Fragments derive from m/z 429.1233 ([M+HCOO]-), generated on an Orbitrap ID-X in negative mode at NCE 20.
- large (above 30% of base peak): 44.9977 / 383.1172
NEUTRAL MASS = 384.1256
CANDIDATE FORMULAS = C19H20N4O3S (-1.3 ppm), C16H18F2N4O5 (+1.5 ppm), C11H22ClFN8O2S (-2.1 ppm), C18H25Cl2F3O (+4.3 ppm), C15H22F2O9 (+5.0 ppm); 68 CHNOPSFCl formulas within 5 ppm
FORMULA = C19H20N4O3S
FRAGMENTS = 383.1172 C19H19N4O3S-, 44.9977 CHO2-
NEUTRAL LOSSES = CH2O2 (formic acid from the adduct) to 383.1172
GROUPS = ester; amide; methoxy; benzene ring; pyrazole; thiazole
SMILES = COC(=O)c1ccc(C(=O)NCCc2csc(-n3nc(C)cc3C)n2)cc1
